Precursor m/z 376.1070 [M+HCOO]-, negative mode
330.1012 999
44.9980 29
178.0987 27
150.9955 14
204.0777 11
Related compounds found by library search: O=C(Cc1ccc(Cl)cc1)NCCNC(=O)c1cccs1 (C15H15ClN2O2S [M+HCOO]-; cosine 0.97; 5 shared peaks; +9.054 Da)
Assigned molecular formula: C17H18ClN3O2
Assigned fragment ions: 330.1012 C17H17ClN3O2-
Compound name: N-(2-{[(4-chlorophenyl)acetyl]amino}ethyl)-6-methylnicotinamide
Tentative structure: Cc1ccc(C(=O)NCCNC(=O)Cc2ccc(Cl)cc2)cn1
Instrument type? Orbitrap ID-X
Collision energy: NCE 15
